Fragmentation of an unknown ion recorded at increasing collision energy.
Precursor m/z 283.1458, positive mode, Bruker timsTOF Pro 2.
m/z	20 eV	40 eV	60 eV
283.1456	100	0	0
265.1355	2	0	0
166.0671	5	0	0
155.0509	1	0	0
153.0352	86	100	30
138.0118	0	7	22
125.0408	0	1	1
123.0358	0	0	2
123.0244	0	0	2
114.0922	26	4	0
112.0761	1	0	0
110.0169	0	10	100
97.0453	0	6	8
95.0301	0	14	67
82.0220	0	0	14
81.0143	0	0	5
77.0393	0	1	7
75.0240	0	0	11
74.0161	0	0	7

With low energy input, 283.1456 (C14H20FN2O3+) is the prominent product ion; with high energy input, 110.0169 (C6H3FO+) is.
adduct: [M+H]+
fragments: 153.0352 C8H6FO2+; 138.0118 C7H3FO2+; 114.0922 C6H12NO+; 110.0169 C6H3FO+; 95.0301 C6H4F+; 82.0220 C5H3F+
formula: C14H19FN2O3
smiles: COc1ccc(F)cc1C(=O)NCC1CN(C)CCO1
